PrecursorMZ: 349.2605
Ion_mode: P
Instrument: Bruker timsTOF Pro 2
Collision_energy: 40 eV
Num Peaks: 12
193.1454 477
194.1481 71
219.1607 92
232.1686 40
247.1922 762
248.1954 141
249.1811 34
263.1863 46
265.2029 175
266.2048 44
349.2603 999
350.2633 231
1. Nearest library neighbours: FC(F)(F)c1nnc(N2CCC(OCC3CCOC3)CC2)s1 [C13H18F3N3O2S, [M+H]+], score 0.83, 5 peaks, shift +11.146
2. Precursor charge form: [M+H]+
3. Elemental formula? C19H32N4O2
4. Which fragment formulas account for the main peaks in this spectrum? 265.2029 C14H25N4O+; 263.1863 C14H23N4O+; 247.1922 C14H23N4+; 219.1607 C12H19N4+; 193.1454 C10H17N4+
5. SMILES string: C1(OC2CCN(c3cc(C(C)C)nc(N(C)C)n3)CC2)CCOCC1
